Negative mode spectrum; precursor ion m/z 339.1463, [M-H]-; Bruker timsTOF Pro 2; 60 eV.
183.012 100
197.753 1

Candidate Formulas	C18H20N4O3 (+0.1 ppm), C15H21FN4O4 (-3.3 ppm), C18H20F4N2 (-7.9 ppm), C15H30Cl2N2S (+8.5 ppm); 49 CHNOPSFCl formulas within 10 ppm
Formula	C18H20N4O3
Smiles	Cc1nnccc1NC(=O)N1CCC(c2ccccc2C(=O)O)CC1
